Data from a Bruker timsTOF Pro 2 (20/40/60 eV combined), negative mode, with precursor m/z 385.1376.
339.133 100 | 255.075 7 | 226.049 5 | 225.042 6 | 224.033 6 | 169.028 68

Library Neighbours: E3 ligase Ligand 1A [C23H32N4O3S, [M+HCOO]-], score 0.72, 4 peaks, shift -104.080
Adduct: [M+HCOO]-
Formula: C17H19F3N2O2
Neutral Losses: CH2O2 (formic acid from the adduct) to 339.133
Groups: alcohol; urea; benzene ring; piperidine; trifluoromethyl; alkyne
Smiles: c1(C#CCNC(=O)N2CCCC(C)(O)C2)cccc(C(F)(F)F)c1
